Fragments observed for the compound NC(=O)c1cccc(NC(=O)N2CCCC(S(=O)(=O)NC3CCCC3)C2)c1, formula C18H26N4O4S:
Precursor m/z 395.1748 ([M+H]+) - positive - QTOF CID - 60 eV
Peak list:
75.0241 (21), 82.0305 (44), 82.0659 (39), 84.0817 (999), 90.0347 (134), 92.0497 (43), 94.0667 (37), 100.0762 (23), 110.0613 (49), 118.0295 (76), 146.0239 (321), 191.0493 (50)
Collision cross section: 196.3
